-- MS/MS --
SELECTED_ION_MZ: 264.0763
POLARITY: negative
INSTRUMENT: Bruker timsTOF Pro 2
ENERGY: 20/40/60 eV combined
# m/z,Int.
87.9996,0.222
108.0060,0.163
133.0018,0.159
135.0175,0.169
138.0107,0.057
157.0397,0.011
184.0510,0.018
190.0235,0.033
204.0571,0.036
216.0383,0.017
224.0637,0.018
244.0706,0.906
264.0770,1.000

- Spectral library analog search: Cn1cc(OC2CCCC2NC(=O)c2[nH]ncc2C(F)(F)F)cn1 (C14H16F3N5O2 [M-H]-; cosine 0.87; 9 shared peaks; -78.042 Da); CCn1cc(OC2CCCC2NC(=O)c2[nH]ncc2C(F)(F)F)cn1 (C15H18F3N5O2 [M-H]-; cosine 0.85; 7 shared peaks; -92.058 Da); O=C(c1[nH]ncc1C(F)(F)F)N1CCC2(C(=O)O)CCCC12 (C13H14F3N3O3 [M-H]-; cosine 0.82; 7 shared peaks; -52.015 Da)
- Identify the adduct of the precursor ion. [M-H]-
- Top-ranked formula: C10H11F4N3O
- PRECURSOR_FORMULA: C10H10F4N3O-
- Output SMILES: O=C(c1[nH]ncc1C(F)(F)F)N1CCC(F)CC1
